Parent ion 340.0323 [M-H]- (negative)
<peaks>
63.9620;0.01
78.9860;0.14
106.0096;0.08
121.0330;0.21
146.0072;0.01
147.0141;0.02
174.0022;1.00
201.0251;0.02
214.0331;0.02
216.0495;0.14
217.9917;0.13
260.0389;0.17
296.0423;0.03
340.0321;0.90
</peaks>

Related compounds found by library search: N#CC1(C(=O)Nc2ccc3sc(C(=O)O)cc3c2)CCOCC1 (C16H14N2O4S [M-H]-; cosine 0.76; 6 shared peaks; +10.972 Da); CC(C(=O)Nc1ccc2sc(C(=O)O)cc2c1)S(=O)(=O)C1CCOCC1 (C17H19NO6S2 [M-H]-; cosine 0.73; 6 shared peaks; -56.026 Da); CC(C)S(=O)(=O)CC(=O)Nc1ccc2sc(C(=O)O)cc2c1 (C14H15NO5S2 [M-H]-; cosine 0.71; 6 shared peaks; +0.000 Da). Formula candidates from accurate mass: C14H15NO5S2 (+1.2 ppm), C10H11F3N3O5P (+2.2 ppm), C7H16Cl2F2N5O2P (+2.6 ppm), C12H12FN5O2S2 (-6.1 ppm); 105 CHNOPSFCl formulas within 10 ppm. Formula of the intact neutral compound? C14H15NO5S2. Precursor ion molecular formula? C14H14NO5S2-. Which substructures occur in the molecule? carboxylic acid, amide, sulfone, benzene ring, thiophene. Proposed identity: 5-(2-methanesulfonyl-2-methylpropanamido)-1-benzothiophene-2-carboxylic acid. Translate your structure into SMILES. CC(C)(C(=O)Nc1ccc2sc(C(=O)O)cc2c1)S(C)(=O)=O. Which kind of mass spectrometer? Bruker timsTOF Pro 2. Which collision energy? 20/40/60 eV combined. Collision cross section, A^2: 179.3.
